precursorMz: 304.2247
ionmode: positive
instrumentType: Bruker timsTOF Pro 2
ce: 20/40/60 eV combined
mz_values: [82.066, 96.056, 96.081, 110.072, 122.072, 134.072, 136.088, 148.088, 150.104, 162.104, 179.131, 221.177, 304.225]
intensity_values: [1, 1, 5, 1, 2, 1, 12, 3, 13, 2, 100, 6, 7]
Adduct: [M+H]+
Formula: C15H25N7
Groups: tertiary amine, piperidine
Smiles: Cc1nc(C2CCCCN2Cc2ncnn2CC(C)C)n[nH]1
